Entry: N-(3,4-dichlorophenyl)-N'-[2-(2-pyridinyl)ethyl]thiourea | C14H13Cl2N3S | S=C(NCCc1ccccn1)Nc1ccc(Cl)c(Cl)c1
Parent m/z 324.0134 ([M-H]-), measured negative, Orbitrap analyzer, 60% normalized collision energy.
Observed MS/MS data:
[159.9724,100] "C6H4Cl2N-",[184.9676,100],[57.9753,58] "CNS-"
